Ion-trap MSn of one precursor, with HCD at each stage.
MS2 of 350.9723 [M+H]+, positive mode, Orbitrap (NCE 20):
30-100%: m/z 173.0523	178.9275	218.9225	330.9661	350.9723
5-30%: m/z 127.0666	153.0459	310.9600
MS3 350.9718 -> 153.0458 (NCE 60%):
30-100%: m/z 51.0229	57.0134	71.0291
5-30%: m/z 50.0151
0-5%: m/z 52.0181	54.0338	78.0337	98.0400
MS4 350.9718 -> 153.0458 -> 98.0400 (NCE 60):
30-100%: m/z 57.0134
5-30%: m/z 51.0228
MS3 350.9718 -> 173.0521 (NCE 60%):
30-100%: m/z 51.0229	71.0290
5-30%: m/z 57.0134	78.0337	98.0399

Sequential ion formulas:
C10H10BrF2N4OS+ -(C3H4BrFN2S)-> C7H6FN2O+ -(C2HNO)-> C5H5FN+
C10H10BrF2N4OS+ -(C3H3BrN2S)-> C7H7F2N2O+
What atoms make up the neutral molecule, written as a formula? C10H9BrF2N4OS
What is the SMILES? Cc1cc(C(F)F)nn1CC(=O)Nc1ncc(Br)s1
